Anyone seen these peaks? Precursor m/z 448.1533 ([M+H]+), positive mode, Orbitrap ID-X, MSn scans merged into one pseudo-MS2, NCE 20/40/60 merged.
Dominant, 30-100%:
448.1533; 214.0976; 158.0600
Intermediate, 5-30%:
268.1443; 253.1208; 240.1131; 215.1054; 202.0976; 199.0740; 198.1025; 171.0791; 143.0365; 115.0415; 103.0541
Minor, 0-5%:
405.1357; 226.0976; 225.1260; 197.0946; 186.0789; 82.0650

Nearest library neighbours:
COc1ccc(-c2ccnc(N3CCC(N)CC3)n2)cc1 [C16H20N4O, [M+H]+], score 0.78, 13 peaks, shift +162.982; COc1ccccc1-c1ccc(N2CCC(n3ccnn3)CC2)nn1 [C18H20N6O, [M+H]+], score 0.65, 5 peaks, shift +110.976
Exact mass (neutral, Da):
447.1462
Formula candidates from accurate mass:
C24H22ClN5O2 (-0.4 ppm), C19H19F2N7O4 (-1.4 ppm), C14H19F6N7O3 (+1.5 ppm), C23H26ClNO6 (+2.6 ppm), C24H24F3NO2S (-4.4 ppm); 111 CHNOPSFCl formulas within 5 ppm
Q: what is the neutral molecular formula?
C24H22ClN5O2
MS2 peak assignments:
268.1443 C16H18N3O+, 240.1131 C14H14N3O+, 214.0976 C12H12N3O+, 198.1025 C12H12N3+, 158.0600 C10H8NO+
Which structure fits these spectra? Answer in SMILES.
COc1ccc(-c2cc(N3CCC(C(=O)Nc4cc(Cl)ccc4C#N)CC3)ncn2)cc1
